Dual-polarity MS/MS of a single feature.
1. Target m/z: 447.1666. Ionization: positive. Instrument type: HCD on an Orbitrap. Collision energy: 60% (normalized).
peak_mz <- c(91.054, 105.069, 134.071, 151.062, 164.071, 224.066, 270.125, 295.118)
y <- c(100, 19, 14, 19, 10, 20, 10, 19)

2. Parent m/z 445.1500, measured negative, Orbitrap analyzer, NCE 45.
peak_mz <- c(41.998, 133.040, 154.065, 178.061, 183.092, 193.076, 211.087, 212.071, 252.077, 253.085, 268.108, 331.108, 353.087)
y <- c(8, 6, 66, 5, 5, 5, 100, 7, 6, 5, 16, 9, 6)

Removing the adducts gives 446.1593 from 447.1666 as [M+H]+, 446.1573 from 445.1500 as [M-H]-.
Chemical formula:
C24H22N4O5
Assign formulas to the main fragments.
from the [M-H]- precursor, 353.087 C17H13N4O5-, 268.108 C15H14N3O2-, 252.077 C14H10N3O2-, 178.061 C8H8N3O2-, 41.998 CNO-
Please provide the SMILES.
O=c1n(C)c(=O)c2cc(C(=O)Nc3ccc4c(c3)OCCO4)n(Cc3ccccc3)c2n1C
